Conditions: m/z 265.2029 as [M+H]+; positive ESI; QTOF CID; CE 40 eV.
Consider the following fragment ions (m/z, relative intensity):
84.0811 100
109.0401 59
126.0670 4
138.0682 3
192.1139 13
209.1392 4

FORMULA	C14H24N4O
SMILES	Cc1cc(C(=O)N2CCCC(N)C2)nn1C(C)(C)C
